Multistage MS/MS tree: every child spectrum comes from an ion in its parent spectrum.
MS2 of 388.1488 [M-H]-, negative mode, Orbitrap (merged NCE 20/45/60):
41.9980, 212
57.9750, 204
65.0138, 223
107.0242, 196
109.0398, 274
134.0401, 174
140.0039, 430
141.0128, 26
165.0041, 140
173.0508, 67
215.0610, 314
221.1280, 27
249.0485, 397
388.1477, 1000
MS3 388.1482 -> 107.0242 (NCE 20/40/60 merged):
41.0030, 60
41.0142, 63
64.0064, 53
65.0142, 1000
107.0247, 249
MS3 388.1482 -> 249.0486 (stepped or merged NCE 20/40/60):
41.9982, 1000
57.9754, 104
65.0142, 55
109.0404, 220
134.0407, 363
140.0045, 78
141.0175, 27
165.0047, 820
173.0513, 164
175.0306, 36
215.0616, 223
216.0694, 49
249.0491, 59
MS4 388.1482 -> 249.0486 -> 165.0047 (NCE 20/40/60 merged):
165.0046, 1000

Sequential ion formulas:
C20H23FN3O2S- -(C15H20FNOS)-> C5H3N2O-
- Deduce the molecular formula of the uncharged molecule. C20H24FN3O2S
- Which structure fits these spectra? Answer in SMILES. O=C(Cc1cc(=O)nc(SCc2ccc(F)cc2)[nH]1)NCC1CCCCC1
